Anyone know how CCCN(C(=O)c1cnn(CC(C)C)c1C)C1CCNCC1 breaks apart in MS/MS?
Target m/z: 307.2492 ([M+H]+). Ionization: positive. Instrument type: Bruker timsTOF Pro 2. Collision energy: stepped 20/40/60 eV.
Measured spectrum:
peak_mz = [165.103, 109.040, 307.249, 224.176, 84.081];
i = [100, 78, 24, 23, 3];
label = ["C9H13N2O+", "C5H5N2O+", "C17H31N4O+", "C12H22N3O+", "C5H10N+"]
Collision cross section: 182.1
